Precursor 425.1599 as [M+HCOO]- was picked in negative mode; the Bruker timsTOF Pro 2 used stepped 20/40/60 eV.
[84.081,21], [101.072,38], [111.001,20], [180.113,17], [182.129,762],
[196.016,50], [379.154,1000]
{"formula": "C18H25ClN4O3", "fragments": "379.154 C18H24ClN4O3-, 182.129 C9H16N3O-, 101.072 C4H9N2O-", "groups": "methoxy, urea, benzene ring, piperidine, aryl chloride", "smiles": "COc1ccc(Cl)cc1CNC(=O)N1CCC2C(C1)NC(=O)N2C(C)C"}
